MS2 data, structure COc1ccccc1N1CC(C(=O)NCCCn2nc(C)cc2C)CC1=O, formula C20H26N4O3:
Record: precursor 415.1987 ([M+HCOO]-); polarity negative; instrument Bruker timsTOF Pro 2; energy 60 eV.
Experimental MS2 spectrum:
intense, above 30% of base peak:
95.062 [C5H7N2-]
moderate, 5-30%:
234.122
faint, below 5%:
98.023
